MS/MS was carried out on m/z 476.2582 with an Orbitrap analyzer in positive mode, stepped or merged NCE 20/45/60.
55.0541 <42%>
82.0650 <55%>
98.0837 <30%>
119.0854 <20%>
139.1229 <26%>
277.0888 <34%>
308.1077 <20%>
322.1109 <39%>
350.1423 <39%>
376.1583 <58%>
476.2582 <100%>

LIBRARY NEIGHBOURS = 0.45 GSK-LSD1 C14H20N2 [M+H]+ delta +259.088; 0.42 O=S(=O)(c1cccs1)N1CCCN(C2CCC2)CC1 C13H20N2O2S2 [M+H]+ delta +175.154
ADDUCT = [M+H]+
NEUTRAL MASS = 475.2496
CANDIDATE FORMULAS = C19H43Cl2N5O2S (-1.1 ppm), C20H32F3N7O3 (-2.0 ppm), C27H39Cl2N3 (-2.5 ppm), C26H30FN7O (+2.8 ppm), C25H37F4NOS (-4.8 ppm); 73 CHNOPSFCl formulas within 5 ppm
FORMULA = C26H30FN7O
FRAGMENTS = 376.1583 C21H19FN5O+, 82.0650 C5H8N+, 55.0541 C4H7+
NAME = ALK2-IN-4
SMILES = N1(C)CCN(C2CCN(c3cnc4c(-c5ccnc6cc(F)c(OC)cc56)cnn4c3)CC2)CC1
